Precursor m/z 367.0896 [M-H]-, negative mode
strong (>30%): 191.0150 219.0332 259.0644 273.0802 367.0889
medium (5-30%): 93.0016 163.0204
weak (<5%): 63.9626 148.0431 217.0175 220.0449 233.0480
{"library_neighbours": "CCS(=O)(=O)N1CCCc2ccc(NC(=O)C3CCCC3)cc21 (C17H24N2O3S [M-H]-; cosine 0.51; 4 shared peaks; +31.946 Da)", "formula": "C17H21ClN2O3S", "precursor_ion": "C17H20ClN2O3S-", "fragments": "273.0802 C15H14ClN2O-, 259.0644 C14H12ClN2O-, 219.0332 C11H8ClN2O-, 93.0016 C2H5O2S-", "smiles": "CCS(=O)(=O)C1CCN(C(=O)c2c(C)[nH]c3ccc(Cl)cc23)CC1", "instrument": "Bruker timsTOF Pro 2", "collision_energy": "40 eV", "ccs": "185.0"}
